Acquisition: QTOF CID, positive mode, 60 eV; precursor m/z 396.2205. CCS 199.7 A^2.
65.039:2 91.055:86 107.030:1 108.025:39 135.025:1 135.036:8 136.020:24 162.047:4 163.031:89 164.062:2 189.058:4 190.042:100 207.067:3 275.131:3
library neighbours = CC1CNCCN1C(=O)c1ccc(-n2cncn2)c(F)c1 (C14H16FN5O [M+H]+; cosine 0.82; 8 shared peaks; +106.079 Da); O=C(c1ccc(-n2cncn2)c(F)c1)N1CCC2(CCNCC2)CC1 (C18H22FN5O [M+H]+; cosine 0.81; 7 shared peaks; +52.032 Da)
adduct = [M+H]+
neutral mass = 395.2121
formula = C22H26FN5O
smiles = CC(C)C(CN(C)Cc1ccccc1)NC(=O)c1ccc(-n2cncn2)c(F)c1
